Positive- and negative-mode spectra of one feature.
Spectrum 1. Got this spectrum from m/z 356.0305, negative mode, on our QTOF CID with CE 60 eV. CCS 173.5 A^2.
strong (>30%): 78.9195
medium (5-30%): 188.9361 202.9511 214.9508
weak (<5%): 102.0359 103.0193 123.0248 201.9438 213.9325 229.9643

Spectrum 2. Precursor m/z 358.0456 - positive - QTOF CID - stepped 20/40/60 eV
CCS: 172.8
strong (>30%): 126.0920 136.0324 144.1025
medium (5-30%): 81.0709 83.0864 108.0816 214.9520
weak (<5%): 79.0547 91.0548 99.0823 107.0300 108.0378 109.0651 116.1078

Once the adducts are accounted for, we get 357.0378 from 356.0305 as [M-H]-, 357.0383 from 358.0456 as [M+H]+.
What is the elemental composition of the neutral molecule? C15H17BrFNO3. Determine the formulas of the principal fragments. from the [M+H]+ precursor, 144.1025 C7H14NO2+, 136.0324 C8H5FO+, 126.0920 C7H12NO+, 83.0864 C6H11+, 81.0709 C6H9+. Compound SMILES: O=C(NC1COc2cc(F)c(Br)cc21)C1(O)CCCCC1.
